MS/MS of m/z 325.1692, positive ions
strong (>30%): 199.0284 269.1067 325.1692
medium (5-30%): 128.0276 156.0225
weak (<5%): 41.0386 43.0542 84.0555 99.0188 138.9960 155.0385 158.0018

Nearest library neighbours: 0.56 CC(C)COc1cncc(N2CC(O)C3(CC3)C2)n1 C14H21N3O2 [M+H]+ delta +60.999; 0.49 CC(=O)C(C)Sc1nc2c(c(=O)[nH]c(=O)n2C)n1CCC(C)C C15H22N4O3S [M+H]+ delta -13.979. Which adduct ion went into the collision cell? [M+H]+. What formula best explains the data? C15H24N4O2S. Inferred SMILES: CCCCCn1c(SC(C)CC)nc2c1c(=O)[nH]c(=O)n2C. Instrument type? Orbitrap ID-X. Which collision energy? NCE 20/30/60 merged.
